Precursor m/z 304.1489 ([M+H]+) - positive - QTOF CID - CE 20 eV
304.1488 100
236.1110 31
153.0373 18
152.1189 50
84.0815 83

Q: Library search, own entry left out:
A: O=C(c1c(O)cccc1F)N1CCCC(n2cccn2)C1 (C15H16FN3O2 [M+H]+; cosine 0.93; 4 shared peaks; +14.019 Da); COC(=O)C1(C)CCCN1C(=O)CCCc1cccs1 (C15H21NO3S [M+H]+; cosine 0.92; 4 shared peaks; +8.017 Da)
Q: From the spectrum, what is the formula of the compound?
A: C16H21N3OS
Q: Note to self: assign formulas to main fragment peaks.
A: 236.1110 C13H18NOS+; 153.0373 C8H9OS+; 152.1189 C8H14N3+; 84.0815 C5H10N+
Q: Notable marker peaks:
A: 84.0815 = tetrahydropyridinium (piperidine type)
Q: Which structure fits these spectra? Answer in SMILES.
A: O=C(CCCc1cccs1)N1CCCC(n2cccn2)C1
